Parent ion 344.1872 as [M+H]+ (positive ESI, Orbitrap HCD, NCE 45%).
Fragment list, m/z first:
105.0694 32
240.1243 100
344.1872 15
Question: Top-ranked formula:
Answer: C21H21N5
Question: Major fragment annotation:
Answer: 240.1243 C13H14N5+, 105.0694 C8H9+
Question: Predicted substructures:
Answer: aniline nitrogen; benzene ring; pyrazole; pyrimidine
Question: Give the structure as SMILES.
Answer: CCc1ccc(Nc2ncnc3c2cnn3Cc2ccc(C)cc2)cc1
